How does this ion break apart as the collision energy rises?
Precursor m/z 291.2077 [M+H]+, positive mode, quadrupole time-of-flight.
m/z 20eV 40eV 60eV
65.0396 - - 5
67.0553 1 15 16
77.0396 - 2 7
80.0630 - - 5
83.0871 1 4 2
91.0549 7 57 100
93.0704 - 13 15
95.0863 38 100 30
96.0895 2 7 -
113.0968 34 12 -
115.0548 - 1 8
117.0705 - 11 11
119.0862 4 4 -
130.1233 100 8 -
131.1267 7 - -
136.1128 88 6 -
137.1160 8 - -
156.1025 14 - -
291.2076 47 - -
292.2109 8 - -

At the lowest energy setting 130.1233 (C7H16NO+) is the base peak; at the highest, 91.0549 (C7H7+) is.
Give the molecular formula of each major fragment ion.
156.1025 C8H14NO2+, 136.1128 C9H14N+, 130.1233 C7H16NO+, 117.0705 C9H9+, 113.0968 C7H13O+, 95.0863 C7H11+, 93.0704 C7H9+, 91.0549 C7H7+
Identify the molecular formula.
C17H26N2O2
What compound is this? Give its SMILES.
C(CNC(=O)NCC1CCOC(C)C1)Cc1ccccc1
